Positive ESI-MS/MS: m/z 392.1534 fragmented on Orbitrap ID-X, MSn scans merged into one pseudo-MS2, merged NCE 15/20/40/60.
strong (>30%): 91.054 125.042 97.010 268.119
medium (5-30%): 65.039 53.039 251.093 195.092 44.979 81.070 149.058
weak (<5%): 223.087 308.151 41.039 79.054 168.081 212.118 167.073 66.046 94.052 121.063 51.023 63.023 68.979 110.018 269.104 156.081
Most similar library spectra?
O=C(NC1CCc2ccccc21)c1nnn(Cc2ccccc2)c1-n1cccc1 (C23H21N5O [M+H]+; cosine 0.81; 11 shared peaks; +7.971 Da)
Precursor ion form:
[M+H]+
Monoisotopic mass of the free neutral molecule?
391.1467
Assigned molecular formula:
C21H21N5OS
Determine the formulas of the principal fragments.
308.151 C17H18N5O+, 268.119 C14H14N5O+, 251.093 C14H11N4O+, 125.042 C7H9S+, 97.010 C5H5S+, 91.054 C7H7+, 79.054 C6H7+, 41.039 C3H5+
From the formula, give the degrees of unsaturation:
14
Please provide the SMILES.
CCC(NC(=O)c1nnn(Cc2ccccc2)c1-n1cccc1)c1cccs1
